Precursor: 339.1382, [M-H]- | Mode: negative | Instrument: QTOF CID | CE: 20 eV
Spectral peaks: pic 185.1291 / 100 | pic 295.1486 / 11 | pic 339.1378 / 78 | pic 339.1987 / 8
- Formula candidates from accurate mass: C16H24N2O4S (-0.6 ppm), C11H25ClN6O2S (+1.9 ppm), C16H22ClFN4O (-3.4 ppm); 60 CHNOPSFCl formulas within 10 ppm
- Molecular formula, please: C16H24N2O4S
- For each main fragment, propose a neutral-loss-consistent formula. 295.1486 C15H23N2O2S-, 185.1291 C9H17N2O2-
- Neutral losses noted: CO2 (carbon dioxide) to 295.1486
- How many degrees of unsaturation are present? 6
- Structure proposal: CCCC(C(=O)O)N1CCN(S(=O)(=O)Cc2ccccc2)CC1
